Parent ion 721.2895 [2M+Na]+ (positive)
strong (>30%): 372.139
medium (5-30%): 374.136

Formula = C14H27N3O3S2
Instrument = Bruker timsTOF Pro 2
Collision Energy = stepped 20/40/60 eV
Ccs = 263.8
